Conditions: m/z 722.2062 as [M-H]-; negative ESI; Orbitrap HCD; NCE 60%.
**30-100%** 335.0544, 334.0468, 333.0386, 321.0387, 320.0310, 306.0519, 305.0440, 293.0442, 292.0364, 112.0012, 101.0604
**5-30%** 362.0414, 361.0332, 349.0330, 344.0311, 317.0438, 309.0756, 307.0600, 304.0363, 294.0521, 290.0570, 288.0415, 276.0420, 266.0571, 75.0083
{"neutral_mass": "723.2139", "precursor_ion": "C34H35F3NO13-", "formula": "C34H36F3NO13", "rdbe": "16", "groups": "ester, amide, ketone, phenol, alcohol, methoxy, benzene ring", "name": "Valrubicin", "smiles": "CCCCC(=O)OCC(=O)C1(O)Cc2c(O)c3c(c(O)c2C(OC2CC(NC(=O)C(F)(F)F)C(O)C(C)O2)C1)C(=O)c1c(OC)cccc1C3=O"}
